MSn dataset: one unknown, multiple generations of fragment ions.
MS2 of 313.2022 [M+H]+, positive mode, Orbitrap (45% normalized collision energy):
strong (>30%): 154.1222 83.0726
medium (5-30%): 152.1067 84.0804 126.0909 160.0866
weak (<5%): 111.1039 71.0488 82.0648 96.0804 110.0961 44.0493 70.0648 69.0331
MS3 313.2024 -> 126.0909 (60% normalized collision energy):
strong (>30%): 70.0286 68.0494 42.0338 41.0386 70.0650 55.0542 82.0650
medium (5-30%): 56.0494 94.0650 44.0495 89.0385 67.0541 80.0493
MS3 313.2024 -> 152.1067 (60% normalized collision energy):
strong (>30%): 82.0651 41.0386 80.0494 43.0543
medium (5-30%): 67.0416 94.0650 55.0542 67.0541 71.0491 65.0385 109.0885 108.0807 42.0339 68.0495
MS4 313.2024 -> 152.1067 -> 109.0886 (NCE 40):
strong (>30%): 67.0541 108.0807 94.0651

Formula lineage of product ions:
C18H25N4O+ -(C11H13N3)-> C7H12NO+
C18H25N4O+ -(C9H11N3)-> C9H14NO+ -(C2H3O)-> C7H11N+
1. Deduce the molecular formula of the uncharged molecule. C18H24N4O
2. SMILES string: c1cc(C)cc2c(NC3CCN(C4CCOC4)CC3)ncnc12
